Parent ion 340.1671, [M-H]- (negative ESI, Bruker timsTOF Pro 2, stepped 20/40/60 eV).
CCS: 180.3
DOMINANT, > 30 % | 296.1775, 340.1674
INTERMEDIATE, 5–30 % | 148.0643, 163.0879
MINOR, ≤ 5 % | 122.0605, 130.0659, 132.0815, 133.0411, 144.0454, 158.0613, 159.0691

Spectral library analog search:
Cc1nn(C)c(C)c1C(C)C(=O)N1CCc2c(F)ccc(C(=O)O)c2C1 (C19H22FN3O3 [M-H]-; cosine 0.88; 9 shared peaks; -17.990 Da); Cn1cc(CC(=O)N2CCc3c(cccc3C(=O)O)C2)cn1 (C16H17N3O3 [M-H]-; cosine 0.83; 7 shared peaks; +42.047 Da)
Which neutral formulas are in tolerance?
C12H29ClN5O2P (-1.1 ppm), C19H23N3O3 (+1.3 ppm), C9H21F2N9O3 (+2.4 ppm), C9H21F6N7 (-5.5 ppm), C16H27N3O3S (-8.6 ppm); 42 CHNOPSFCl formulas within 10 ppm
What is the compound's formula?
C19H23N3O3
Assign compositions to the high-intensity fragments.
296.1775 C18H22N3O-; 163.0879 C9H11N2O-; 148.0643 C8H8N2O-
Structure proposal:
Cc1nn(C)c(C)c1C(C)C(=O)N1CCc2c(cccc2C(=O)O)C1
